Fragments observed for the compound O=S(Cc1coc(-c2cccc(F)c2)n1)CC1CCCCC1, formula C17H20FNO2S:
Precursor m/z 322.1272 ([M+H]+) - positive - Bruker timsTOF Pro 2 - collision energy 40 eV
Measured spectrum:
121.0453,100
148.0564,31 "C9H7FN+"
177.0589,23 "C10H8FNO+"
101.0390,9
176.0513,5 "C10H7FNO+"
95.0860,4 "C7H11+"
123.0246,3
